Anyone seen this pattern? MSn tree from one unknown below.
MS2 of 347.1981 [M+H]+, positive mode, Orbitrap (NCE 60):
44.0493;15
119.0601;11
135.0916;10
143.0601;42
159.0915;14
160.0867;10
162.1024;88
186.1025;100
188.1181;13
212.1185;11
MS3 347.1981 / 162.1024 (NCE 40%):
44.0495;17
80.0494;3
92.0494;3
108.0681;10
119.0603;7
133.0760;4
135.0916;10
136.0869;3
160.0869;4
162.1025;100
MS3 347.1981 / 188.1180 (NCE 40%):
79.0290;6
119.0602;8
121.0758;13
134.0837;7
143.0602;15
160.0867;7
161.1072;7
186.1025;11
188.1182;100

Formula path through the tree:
C20H23N6+, minus C11H11N3 gives C9H12N3+
C20H23N6+, minus C9H9N3 gives C11H14N3+
formula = C20H22N6
smiles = Cc1nc2ccccc2nc1N1CCN(c2ccc(C3CC3)nn2)CC1
name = 2-[4-(6-Cyclopropylpyridazin-3-yl)piperazin-1-yl]-3-methylquinoxaline
